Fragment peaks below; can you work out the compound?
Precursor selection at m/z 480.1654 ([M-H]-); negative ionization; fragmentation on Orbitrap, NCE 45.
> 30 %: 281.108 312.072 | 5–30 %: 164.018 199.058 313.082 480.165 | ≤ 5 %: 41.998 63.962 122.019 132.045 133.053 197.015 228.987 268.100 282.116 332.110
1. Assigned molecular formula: C27H31NO3S2
2. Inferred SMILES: CCCCCCS(=O)(=O)NC(=O)c1ccc(CSCc2ccc(-c3ccccc3)cc2)cc1
